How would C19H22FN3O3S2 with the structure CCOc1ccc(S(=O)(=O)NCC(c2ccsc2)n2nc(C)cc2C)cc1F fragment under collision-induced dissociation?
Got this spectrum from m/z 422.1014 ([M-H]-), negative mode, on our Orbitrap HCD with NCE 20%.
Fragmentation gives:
**intense [>30%]** 218.0283 / 422.1006 [C19H21FN3O3S2-]
**moderate [5-30%]** 95.0608 / 191.0639 [C10H11N2S-]
